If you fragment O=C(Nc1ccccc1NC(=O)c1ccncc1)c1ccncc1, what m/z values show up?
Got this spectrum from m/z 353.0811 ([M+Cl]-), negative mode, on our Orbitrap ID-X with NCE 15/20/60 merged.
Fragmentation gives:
dominant [over 30%]:
317.104 [C18H13N4O2-] 238.061 [C13H8N3O2-]
intermediate [5 to 30%]:
159.019 195.055
minor [up to 5%]:
211.074
